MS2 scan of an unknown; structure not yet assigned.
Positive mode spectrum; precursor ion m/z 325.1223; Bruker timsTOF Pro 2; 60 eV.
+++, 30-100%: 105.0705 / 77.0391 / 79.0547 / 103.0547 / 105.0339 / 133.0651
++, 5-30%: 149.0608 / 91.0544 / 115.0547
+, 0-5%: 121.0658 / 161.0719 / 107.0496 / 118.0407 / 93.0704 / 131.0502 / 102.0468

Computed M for [M+H]+: 325.1223 - 1.0073 = 324.1150
Candidates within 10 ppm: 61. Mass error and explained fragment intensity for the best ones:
C13H14F2N6O2 +1.2 ppm, 100%
C15H20N2O4S +2.0 ppm, 100%
C16H16N6S -2.1 ppm, 100%
C18H17ClN4 +2.6 ppm, 100%
Fragment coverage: C15H20N2O4S equals C16H16N6S. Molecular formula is C15H20N2O4S (+2.0 ppm, RDBE 7).
Fragment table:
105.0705 C8H9+, loss of C7H12N2O4S
105.0339 C7H5O+, loss of C8H16N2O3S
103.0547 C8H7+, loss of C7H14N2O4S
79.0547 C6H7+, loss of C9H14N2O4S
77.0391 C6H5+, loss of C9H16N2O4S; phenyl
The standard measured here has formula C15H20N2O4S and structure CC1NC(=O)CCC1NS(=O)(=O)c1ccc2c(c1)CCCO2.
